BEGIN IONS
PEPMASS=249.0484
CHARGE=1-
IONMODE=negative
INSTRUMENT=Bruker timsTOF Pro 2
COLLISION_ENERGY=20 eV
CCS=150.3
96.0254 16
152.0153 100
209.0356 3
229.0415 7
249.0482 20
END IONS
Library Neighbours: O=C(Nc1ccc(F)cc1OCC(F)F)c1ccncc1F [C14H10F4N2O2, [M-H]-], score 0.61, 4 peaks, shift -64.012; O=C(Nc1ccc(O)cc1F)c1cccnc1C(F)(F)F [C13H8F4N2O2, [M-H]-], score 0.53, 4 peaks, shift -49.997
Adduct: [M-H]-
Candidate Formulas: C12H8F2N2O2 (+1.2 ppm), C14H12ClFO (-1.6 ppm), C9H12ClF5 (+3.6 ppm), C11H13ClF2O2 (-6.1 ppm); 22 CHNOPSFCl formulas within 10 ppm
Formula: C12H8F2N2O2
Smiles: O=C(Nc1cc(O)cc(F)c1)c1ccncc1F
